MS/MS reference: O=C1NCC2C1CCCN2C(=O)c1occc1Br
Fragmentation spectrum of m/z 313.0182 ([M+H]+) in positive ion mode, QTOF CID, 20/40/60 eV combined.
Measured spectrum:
s > 30 %: 313.019 [C12H14BrN2O3+],172.924 [C5H2BrO2+]
m 5–30 %: 116.934 [C3H2Br+],188.071 [C11H10NO2+]
w ≤ 5 %: 233.093 [C12H13N2O3+],160.075 [C10H10NO+],268.000 [C11H11BrNO2+]
Collision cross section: 157.9
